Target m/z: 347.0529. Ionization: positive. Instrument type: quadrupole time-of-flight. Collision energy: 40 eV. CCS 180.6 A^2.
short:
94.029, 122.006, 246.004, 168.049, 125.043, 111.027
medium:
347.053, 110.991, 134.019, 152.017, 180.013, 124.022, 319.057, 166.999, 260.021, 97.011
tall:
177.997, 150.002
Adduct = [M+H]+
Fragments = 177.997 C8H4NO2S+, 152.017 C7H6NOS+, 150.002 C7H4NOS+, 134.019 C8H6S+, 110.991 C5H3OS+
Formula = C16H14N2O3S2
Smiles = O=C(c1cnc(-c2ccco2)s1)N1CCOC(c2ccsc2)C1
Name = 4-[2-(furan-2-yl)-1,3-thiazole-5-carbonyl]-2-(thiophen-3-yl)morpholine
